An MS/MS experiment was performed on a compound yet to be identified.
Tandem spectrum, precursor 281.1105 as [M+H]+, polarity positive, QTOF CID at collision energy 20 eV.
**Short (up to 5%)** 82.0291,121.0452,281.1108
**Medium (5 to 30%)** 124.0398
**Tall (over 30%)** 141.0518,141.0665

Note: [M+H]+ assumed; M = 281.1105 - 1.0073 = 280.1032 Da.
My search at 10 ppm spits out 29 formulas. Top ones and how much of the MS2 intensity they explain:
C11H15F3N2O3 -0.9 ppm, 98%
C9H20N4O2S2 +1.6 ppm, 94%
C14H14F2N2O2 +3.2 ppm, 100%
C11H18F2N2O2S -8.9 ppm, 98%
C14H14F2N2O2 explains the most fragment signal, so it is taken as the formula (+3.2 ppm, 8 rings plus double bonds).
Peak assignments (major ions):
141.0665 C6H9N2O2+, loss of C8H6F2
141.0518 C8H7F2+, loss of C6H8N2O2
124.0398 C6H6NO2+, loss of C8H9F2N
121.0452 C8H6F+, loss of C6H9FN2O2
Fragmentation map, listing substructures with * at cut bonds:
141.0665 *NC(=O)c1c(C)noc1C
141.0518 *C(C)c1ccc(F)cc1F
124.0398 *C(=O)c1c(C)noc1C
With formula C14H14F2N2O2, the structure that explains the spectrum is Cc1noc(C)c1C(=O)NC(C)c1ccc(F)cc1F.
No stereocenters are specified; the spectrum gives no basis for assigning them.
